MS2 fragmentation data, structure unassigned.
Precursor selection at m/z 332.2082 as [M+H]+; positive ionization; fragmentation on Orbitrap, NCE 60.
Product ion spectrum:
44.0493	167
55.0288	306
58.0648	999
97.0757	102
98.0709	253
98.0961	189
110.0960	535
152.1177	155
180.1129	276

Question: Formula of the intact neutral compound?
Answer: C17H25N5O2
Question: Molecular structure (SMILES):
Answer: O(CC1CCCN(Cc2nc(C(C)C)no2)C1)c1ncc(C)cn1
